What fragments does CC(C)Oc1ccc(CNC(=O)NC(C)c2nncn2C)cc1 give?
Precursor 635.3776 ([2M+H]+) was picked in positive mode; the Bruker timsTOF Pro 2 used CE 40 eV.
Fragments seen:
84.0551   19 "C3H6N3+", 107.0501   40 "C7H7O+", 110.0725   2 "C5H8N3+", 127.0983   100 "C5H11N4+", 149.0967   69 "C10H13O+", 153.0776   50 "C6H9N4O+", 318.1925   39 "C16H24N5O2+"
